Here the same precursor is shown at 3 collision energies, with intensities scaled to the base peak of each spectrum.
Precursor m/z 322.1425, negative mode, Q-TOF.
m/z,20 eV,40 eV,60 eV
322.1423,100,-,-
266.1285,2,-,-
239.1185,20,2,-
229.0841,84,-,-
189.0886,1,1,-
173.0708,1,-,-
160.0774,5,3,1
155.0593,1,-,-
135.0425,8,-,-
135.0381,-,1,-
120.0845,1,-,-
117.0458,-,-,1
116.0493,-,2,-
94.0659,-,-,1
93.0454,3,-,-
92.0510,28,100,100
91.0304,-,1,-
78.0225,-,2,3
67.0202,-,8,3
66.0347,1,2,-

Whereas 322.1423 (C16H16N7O-) is the most intense fragment under gentle conditions, 92.0510 (C6H6N-) prevails under harsh ones.
By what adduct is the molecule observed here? [M-H]-. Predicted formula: C16H17N7O. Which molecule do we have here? N-phenyl-1-{[1,2,3,4]tetrazolo[1,5-b]pyridazin-6-yl}piperidine-3-carboxamide. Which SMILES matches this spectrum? O=C(Nc1ccccc1)C1CCCN(c2ccc3nnnn3n2)C1.
